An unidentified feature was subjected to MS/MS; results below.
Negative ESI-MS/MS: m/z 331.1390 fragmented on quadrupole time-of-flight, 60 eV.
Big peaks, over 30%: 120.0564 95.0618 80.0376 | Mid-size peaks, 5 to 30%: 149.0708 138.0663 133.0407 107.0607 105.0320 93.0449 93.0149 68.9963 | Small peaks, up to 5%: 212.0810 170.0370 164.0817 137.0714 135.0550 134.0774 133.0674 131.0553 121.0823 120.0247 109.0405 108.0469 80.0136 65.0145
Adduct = [M-H]-
Neutral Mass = 332.1460
Precursor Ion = C14H18F3N4O2-
Fragments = 149.0708 C8H9N2O-; 133.0407 C7H5N2O-; 120.0564 C6H6N3-; 107.0607 C6H7N2-; 95.0618 C5H7N2-; 93.0449 C5H5N2-; 80.0376 C4H4N2-; 68.9963 CF3-
Formula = C14H19F3N4O2
Rdbe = 6
Smiles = CCc1cc(C(=O)NC2CCC(C(F)(F)F)N(C(C)=O)C2)[nH]n1
